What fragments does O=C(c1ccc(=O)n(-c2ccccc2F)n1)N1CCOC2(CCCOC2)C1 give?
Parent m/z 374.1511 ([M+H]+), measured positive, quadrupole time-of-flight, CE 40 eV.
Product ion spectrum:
strong (>30%): 97.065 [C6H9O+] 123.036 189.046 [C10H6FN2O+] 217.041 [C11H6FN2O2+] 260.083 [C13H11FN3O2+]
medium (5-30%): 79.055 [C6H7+] 95.030 [C6H4F+] 133.046 261.068 [C13H10FN2O3+]
weak (<5%): 77.039 [C6H5+] 110.041 161.051 [C9H6FN2+] 216.057 [C11H7FN3O+] 278.094 [C13H13FN3O3+]
Ion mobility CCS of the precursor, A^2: 184.4
